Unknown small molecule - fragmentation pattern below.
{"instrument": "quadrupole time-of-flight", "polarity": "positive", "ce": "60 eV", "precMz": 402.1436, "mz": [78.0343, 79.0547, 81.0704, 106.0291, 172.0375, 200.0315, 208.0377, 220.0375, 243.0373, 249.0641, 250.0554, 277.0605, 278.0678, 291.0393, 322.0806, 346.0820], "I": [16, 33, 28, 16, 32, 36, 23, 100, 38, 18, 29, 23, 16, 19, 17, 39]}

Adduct [M+H]+ -> M = 402.1436 - 1.0073 = 401.1363 Da
Taking C21H18F3N3O2 from the 139 candidates at 10 ppm (+3.0 ppm error, RDBE 13).
With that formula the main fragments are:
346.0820 C17H11F3N3O2+, loss of C4H8
291.0393 C14H6F3N2O2+, loss of C7H13N
277.0605 C14H8F3N2O+, loss of C7H11NO
81.0704 C6H9+, loss of C15H10F3N3O2
79.0547 C6H7+, loss of C15H12F3N3O2
Our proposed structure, Cc1noc2nc(-c3cccc(C(F)(F)F)c3)cc(C(=O)N3CC4CC3(C)C4)c12, matches the formula C21H18F3N3O2.
